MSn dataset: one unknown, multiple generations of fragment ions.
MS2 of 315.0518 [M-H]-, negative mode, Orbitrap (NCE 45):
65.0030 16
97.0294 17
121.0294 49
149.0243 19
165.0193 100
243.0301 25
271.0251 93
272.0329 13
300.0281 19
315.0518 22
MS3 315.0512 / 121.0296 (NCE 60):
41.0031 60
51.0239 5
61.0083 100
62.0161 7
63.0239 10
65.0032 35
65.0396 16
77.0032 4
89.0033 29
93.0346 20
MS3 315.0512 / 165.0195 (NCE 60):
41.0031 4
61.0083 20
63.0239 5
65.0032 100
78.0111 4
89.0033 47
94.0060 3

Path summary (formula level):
C16H11O7-, minus C8H6O3 gives C8H5O4-
Molecular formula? C16H12O7. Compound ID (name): Azaleatin. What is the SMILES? COc1cc(O)cc2oc(-c3ccc(O)c(O)c3)c(O)c(=O)c12. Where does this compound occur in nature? Rhododendron luteum, Rhododendron dauricum, Carya illinoinensis, Rhododendron zoelleri and 52 more.
